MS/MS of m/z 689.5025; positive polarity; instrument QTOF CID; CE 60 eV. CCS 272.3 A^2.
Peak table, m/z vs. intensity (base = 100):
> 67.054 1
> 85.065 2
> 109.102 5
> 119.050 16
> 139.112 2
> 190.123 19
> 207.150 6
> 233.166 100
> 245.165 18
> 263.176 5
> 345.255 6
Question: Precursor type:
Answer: [2M+H]+
Question: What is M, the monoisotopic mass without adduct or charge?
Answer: 344.2464
Question: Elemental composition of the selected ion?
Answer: C42H65N4O4+
Question: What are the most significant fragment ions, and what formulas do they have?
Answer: 345.255 C21H33N2O2+; 245.165 C15H21N2O+; 233.166 C14H21N2O+; 190.123 C12H16NO+; 119.050 C8H7O+
Question: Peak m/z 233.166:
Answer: C14H21N2O+
Question: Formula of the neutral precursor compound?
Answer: C21H32N2O2
Question: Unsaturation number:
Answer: 7
Question: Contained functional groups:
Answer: amide, secondary amine, benzene ring
Question: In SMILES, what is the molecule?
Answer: CCC(C)NC(=O)c1cccc(CNC2CCOC3(CCCC3)C2)c1
